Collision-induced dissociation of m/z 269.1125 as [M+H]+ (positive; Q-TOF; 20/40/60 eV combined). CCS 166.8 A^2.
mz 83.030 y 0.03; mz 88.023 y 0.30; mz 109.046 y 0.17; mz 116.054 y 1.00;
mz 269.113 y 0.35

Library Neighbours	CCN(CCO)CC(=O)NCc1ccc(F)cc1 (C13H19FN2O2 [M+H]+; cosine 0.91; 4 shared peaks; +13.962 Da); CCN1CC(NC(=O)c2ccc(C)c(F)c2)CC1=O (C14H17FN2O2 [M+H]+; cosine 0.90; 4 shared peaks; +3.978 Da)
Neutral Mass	268.1046
Formula	C13H17FN2OS
Fragments	116.054 C5H10NS+; 109.046 C7H6F+; 88.023 C3H6NS+
Diagnostic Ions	109.046 = fluorobenzyl
Smiles	O=C(CN1CCSCC1)NCc1ccc(F)cc1
